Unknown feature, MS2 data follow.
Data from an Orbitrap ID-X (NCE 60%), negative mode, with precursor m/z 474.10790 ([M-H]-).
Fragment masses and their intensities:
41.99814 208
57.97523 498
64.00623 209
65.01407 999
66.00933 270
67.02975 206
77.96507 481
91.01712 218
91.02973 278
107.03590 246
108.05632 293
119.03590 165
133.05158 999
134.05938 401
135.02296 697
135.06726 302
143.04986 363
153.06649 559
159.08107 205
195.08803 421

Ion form [M-H]-; neutral M computed as 474.10790 + 1.0073 = 475.1152.
Mass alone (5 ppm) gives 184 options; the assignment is C18H23F2N5O4S2, error -1.6 ppm, RDBE 9.
Identify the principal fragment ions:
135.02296 C3H7N2O2S-, loss of C15H15F2N3O2S
77.96507 NO2S-, loss of C18H22F2N4O2S
57.97523 CNS-, loss of C17H22F2N4O4S
Fragments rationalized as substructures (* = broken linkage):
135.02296 *NS(=O)(=O)N1CCC1
77.96507 *NS(*)(=O)=O
This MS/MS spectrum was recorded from c1(CSc2nc(NC(C)C(O)CO)cc(NS(=O)(=O)N3CCC3)n2)cccc(F)c1F, which has the formula C18H23F2N5O4S2.
Class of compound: Thioethers / Aryl thioethers
